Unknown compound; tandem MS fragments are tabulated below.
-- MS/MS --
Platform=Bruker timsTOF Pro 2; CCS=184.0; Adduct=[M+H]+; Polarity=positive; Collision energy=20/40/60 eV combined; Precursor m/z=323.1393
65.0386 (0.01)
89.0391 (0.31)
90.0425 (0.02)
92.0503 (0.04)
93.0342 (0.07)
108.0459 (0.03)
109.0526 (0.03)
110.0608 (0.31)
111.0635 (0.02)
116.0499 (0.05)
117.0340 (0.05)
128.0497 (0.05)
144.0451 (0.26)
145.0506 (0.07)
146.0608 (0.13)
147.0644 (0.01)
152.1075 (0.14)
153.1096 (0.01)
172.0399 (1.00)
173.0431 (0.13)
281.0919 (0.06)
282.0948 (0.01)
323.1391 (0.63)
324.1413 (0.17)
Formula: C19H18N2O3
Smiles: CCCOc1ccc(NC(=O)c2c[nH]c(=O)c3ccccc23)cc1
Name: 1-oxo-N-(4-propoxyphenyl)-1,2-dihydroisoquinoline-4-carboxamide
